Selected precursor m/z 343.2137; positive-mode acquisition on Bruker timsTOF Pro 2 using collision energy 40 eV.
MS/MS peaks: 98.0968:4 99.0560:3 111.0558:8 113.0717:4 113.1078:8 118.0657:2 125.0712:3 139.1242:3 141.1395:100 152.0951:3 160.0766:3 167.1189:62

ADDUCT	[M+H]+
FORMULA	C19H26N4O2
RDBE	9
SMILES	CN1C2CCC1CN(C(=O)NCC1CC(=O)Nc3ccccc31)CC2
